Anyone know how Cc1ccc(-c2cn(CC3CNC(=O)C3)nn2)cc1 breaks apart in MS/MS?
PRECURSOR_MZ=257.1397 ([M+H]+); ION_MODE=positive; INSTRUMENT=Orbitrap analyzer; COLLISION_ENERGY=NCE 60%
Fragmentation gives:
ProductMz	Relative intensity	Ion
55.0176	0.50	C3H3O+
55.0540	0.54	C4H7+
70.0648	0.17	C4H8N+
79.0539	0.14	C6H7+
98.0597	0.25	C5H8NO+
105.0695	1.00
117.0569	0.43
130.0647	0.19
131.0726	0.24
144.0804	0.12
160.0865	0.14	C9H10N3+
